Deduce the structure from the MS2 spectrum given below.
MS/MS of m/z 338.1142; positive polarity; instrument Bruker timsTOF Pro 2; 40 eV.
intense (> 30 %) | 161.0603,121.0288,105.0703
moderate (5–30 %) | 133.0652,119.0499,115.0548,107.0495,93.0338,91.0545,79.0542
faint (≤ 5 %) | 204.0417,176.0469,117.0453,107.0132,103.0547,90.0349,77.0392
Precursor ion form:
[M+H]+
neutral_monoisotopic_mass:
337.1063
Which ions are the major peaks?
161.0603 C10H9O2+; 121.0288 C7H5O2+; 105.0703 C8H9+
Which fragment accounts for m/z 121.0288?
C7H5O2+
Which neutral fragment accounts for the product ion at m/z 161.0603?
C8H7N3O2
Which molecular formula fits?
C18H15N3O4
RDBE:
13
Which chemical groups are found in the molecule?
amide, benzene ring
Identify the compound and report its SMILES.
C=CCOc1ccc(C(=O)Nc2cccc(-c3noc(=O)[nH]3)c2)cc1
